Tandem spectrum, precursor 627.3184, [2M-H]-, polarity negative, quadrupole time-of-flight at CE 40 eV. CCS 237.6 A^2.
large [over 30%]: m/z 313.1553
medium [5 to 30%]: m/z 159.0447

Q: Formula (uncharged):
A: C18H22N2O3
Q: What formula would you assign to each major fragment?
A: 313.1553 C18H21N2O3-, 159.0447 C10H7O2-
Q: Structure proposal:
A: O=C1CC2(CCN(C(=O)C3CCc4cccc(O)c43)CC2)CN1
